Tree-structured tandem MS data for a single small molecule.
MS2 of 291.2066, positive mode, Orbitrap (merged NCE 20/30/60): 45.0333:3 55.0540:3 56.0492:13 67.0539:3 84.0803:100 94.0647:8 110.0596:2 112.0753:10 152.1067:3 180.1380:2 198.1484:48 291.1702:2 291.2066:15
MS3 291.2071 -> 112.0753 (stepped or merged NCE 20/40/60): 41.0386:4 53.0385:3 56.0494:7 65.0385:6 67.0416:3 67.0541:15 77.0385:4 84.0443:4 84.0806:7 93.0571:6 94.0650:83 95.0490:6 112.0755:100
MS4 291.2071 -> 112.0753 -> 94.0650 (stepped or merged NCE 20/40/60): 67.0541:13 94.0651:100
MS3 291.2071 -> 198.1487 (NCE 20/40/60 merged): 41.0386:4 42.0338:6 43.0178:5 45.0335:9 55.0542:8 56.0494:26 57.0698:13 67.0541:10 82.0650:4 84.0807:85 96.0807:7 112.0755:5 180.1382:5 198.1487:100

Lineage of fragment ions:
C17H27N2O2+ -(C11H17NO)-> C6H10NO+ -(H2O)-> C6H8N+
C17H27N2O2+ -(C6H7N)-> C11H20NO2+
What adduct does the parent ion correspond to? [M+H]+. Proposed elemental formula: C17H26N2O2. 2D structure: CCC(C)C(O)C(=O)N1CCCC(Nc2ccccc2)C1.
